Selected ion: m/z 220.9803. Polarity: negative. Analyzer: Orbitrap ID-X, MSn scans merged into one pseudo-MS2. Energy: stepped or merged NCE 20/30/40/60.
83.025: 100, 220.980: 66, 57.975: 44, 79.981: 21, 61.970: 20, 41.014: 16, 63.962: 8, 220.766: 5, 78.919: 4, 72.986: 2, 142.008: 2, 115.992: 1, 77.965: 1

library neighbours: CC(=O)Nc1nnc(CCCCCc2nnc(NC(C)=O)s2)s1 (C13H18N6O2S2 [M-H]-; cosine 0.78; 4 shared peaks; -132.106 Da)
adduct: [M-H]-
formula: C4H6N4O3S2
fragments: 79.981 H2NO2S-; 63.962 O2S-; 61.970 NOS-
name: acetazolamide
smiles: CC(=O)Nc1nnc(S(N)(=O)=O)s1
